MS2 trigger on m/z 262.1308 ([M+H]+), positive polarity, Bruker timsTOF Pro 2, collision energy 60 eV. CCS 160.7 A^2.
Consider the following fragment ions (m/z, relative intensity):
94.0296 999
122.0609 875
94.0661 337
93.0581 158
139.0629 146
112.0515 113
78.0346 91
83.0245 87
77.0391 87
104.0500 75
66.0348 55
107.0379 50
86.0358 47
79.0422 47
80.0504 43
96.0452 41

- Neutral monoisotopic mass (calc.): 261.1226
- What's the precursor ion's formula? C12H16N5O2+
- Assign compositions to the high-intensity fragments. 139.0629 C5H7N4O+; 122.0609 C7H8NO+; 112.0515 C4H6N3O+; 94.0661 C6H8N+; 94.0296 C5H4NO+; 93.0581 C6H7N+; 83.0245 C3H3N2O+; 78.0346 C5H4N+
- What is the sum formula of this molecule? C12H15N5O2
- Which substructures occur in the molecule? amide
- Please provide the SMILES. CCn1cccc1C(=O)N1CCn2c(n[nH]c2=O)C1
